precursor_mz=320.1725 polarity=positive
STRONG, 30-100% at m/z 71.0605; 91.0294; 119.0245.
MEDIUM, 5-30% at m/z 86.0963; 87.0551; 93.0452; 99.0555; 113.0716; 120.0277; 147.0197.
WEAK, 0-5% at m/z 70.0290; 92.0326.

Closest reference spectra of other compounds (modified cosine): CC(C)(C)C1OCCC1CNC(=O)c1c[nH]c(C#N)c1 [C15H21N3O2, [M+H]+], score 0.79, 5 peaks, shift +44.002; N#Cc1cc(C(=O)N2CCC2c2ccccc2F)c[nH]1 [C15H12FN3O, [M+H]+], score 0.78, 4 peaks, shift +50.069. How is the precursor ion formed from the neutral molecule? [M+H]+. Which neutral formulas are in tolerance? C15H21N5O3 (+2.5 ppm), C9H23F2N5O5 (-4.7 ppm), C11H25F3N3O2P (+4.9 ppm), C14H25NO7 (+6.6 ppm); 20 CHNOPSFCl formulas within 10 ppm. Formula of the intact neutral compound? C15H21N5O3. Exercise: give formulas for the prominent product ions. 119.0245 C6H3N2O+; 99.0555 C4H7N2O+; 93.0452 C5H5N2+; 91.0294 C5H3N2+; 71.0605 C3H7N2+. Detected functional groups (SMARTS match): amide, lactam, urea, pyridine, piperazine. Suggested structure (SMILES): CC(C)CC1C(=O)NCCN1C(=O)Nc1cccc(C(N)=O)n1. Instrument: Bruker timsTOF Pro 2. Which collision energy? 60 eV. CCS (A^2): 179.9.
